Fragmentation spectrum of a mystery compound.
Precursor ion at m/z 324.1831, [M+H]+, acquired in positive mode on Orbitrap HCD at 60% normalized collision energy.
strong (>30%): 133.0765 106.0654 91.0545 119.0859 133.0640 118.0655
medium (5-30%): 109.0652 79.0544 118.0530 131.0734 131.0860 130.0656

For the [M+H]+ case the neutral comes to 324.1831 - 1.0073 = 323.1758 Da.
How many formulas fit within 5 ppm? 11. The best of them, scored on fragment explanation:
C15H22FN5O2 +0.2 ppm, 100%
C16H26N3O2P -1.4 ppm, 100%
C18H21N5O +3.8 ppm, 100%
Tie-break: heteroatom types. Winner C18H21N5O (+3.8 ppm, RDBE 11); runner-up C15H22FN5O2 needs more element kinds.
Formulas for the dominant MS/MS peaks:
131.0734 C9H9N+, loss of C9H13N4O
119.0859 C9H11+, loss of C9H11N5O
118.0655 C8H8N+, loss of C10H14N4O
91.0545 C7H7+, loss of C11H15N5O; benzyl/tropylium
79.0544 C6H7+, loss of C12H15N5O
Identified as c1c(C)cc(C(O)CNc2nnnn2-c2ccc(C)cc2)cc1C (molecular formula C18H21N5O).
Note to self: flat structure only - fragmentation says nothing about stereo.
